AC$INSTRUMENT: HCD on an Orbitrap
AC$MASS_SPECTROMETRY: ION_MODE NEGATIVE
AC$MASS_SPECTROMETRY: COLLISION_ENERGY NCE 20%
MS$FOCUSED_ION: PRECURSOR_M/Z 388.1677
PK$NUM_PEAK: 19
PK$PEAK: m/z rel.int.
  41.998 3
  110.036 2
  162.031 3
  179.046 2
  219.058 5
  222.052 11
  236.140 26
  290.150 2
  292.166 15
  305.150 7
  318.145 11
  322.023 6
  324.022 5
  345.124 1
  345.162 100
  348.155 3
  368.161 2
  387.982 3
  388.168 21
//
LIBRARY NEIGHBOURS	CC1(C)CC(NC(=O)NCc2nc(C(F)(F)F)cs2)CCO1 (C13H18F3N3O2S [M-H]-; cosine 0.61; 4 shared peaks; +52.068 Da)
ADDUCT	[M-H]-
CANDIDATE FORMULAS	C14H32ClN3O5S (-0.4 ppm), C16H29ClN5O2P (+0.6 ppm), C17H25F2N3O5 (-3.2 ppm); 50 CHNOPSFCl formulas within 5 ppm
FORMULA	C17H25F2N3O5
FRAGMENTS	345.162 C16H23F2N2O4-, 318.145 C16H20N3O4-, 305.150 C16H21N2O4-, 292.166 C15H22N3O3-, 236.140 C12H18N3O2-, 222.052 C9H8N3O4-, 219.058 C8H9F2N2O3-, 162.031 C7H4N3O2-
SMILES	CCCC(CCC)C(=O)Nc1ccn(C2OC(CO)C(O)C2(F)F)c(=O)n1
